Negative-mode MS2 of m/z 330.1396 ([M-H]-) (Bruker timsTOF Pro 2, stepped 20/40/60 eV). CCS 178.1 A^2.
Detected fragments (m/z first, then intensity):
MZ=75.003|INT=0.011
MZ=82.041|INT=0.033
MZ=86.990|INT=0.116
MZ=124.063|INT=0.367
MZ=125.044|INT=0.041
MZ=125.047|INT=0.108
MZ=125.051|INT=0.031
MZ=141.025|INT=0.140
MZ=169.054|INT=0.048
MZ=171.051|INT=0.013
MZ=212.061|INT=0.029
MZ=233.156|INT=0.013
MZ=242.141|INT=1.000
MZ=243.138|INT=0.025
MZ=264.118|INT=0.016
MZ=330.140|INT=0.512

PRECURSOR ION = C16H20N5OS-
FORMULA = C16H21N5OS
GROUPS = amide, aniline nitrogen, thioether, benzene ring, pyrimidine
SMILES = CC(Sc1nc(N)cc(N)n1)C(=O)NCC(C)c1ccccc1
